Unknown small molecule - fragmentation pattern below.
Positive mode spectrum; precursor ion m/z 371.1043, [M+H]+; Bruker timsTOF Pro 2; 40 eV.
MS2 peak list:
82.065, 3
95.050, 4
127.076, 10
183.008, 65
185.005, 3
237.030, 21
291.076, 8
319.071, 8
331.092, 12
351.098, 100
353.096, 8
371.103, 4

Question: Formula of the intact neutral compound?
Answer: C17H17F3N2O2S
Question: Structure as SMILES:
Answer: N1(c2nc(-c3ccccc3C(F)(F)F)cs2)CCC(C(=O)OC)CC1
